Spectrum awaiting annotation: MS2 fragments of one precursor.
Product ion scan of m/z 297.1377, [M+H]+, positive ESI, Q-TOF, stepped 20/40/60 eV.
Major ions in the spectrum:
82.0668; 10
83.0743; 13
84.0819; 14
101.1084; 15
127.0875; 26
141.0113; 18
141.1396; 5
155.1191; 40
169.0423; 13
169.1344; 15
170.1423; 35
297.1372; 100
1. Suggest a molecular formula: C15H21ClN2O2
2. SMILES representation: CCC(Oc1ccccc1Cl)C(=O)N1CCC(CN)C1
